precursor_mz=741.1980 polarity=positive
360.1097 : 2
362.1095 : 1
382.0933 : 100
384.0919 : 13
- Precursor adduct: [2M+Na]+
- Suggest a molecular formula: C18H18ClN3O3
- Instrument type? Bruker timsTOF Pro 2
- CE: 20 eV
- CCS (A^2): 247.7
